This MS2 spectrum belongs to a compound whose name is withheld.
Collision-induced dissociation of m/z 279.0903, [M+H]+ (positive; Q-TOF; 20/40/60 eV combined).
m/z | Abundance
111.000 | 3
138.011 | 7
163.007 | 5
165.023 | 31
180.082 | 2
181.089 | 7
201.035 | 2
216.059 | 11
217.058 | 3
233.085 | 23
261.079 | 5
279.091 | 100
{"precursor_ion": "C14H16ClN2O2+", "formula": "C14H15ClN2O2", "smiles": "CC1(C(=O)O)CCN(c2ccc(Cl)cc2C#N)CC1"}
